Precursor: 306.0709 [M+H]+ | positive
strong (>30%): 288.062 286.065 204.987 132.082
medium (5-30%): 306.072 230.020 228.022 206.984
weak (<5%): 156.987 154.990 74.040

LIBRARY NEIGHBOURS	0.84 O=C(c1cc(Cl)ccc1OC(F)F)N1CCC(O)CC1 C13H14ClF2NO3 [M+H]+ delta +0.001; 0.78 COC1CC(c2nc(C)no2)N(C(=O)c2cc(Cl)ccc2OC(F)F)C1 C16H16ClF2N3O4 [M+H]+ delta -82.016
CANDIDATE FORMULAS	C12H6F3N7 (-0.2 ppm), C13H14ClF2NO3 (+2.0 ppm), C9H15F4N3S2 (-2.4 ppm), C14H15N3OS2 (-6.7 ppm), C7H17FN3O5PS (+8.4 ppm); 58 CHNOPSFCl formulas within 10 ppm
FORMULA	C13H14ClF2NO3
FRAGMENTS	286.065 C13H14ClFNO3+; 228.022 C10H8ClFNO2+; 204.987 C8H4ClF2O2+
SMILES	CC1COCCN1C(=O)c1cc(Cl)ccc1OC(F)F
NAME	4-[5-chloro-2-(difluoromethoxy)benzoyl]-3-methylmorpholine
INSTRUMENT	Bruker timsTOF Pro 2
COLLISION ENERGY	20 eV
CCS	160.0
